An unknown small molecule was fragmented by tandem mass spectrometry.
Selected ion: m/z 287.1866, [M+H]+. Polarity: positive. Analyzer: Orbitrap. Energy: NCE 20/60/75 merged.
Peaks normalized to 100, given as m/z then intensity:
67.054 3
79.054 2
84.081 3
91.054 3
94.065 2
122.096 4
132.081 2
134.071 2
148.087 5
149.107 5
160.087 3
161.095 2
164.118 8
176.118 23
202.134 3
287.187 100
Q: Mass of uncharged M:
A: 286.1794
Q: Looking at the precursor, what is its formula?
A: C16H23N4O+
Q: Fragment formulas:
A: 176.118 C10H14N3+, 164.118 C9H14N3+, 160.087 C9H10N3+, 149.107 C9H13N2+, 148.087 C8H10N3+, 84.081 C5H10N+
Q: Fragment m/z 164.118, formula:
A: C9H14N3+
Q: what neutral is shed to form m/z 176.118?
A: C6H9NO
Q: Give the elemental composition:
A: C16H22N4O
Q: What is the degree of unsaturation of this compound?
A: 8
Q: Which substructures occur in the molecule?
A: lactam; aniline nitrogen; pyrrolidine; pyrimidine
Q: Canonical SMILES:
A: O=C1CC2(CCN(c3ncnc4c3CCCCC4)C2)CN1
